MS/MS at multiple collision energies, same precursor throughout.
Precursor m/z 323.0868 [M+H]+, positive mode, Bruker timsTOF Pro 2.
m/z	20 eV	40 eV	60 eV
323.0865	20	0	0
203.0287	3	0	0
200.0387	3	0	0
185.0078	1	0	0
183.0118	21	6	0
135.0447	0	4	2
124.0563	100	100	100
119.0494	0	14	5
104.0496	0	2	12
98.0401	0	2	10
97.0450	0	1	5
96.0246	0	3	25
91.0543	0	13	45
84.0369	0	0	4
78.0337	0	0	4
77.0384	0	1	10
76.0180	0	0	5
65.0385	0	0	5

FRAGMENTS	183.0118 C8H7O3S+, 124.0563 C7H7FN+, 119.0494 C8H7O+, 104.0496 C7H6N+, 98.0401 C5H5FN+, 96.0246 C5H3FN+, 91.0543 C7H7+
FORMULA	C15H15FN2O3S
SMILES	CC(NS(=O)(=O)c1cccc2c1OCC2)c1ncccc1F
